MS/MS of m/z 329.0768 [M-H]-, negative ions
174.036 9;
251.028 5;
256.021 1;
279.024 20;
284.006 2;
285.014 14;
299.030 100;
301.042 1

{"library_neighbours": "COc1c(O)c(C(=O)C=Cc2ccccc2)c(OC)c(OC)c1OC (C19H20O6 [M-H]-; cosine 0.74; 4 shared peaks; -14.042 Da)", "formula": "C17H15FN2O2S", "smiles": "CCOc1ccc(C=C(C)c2nc3sccc3c(=O)[nH]2)cc1F", "instrument": "Bruker timsTOF Pro 2", "collision_energy": "40 eV", "ccs": "185.1"}
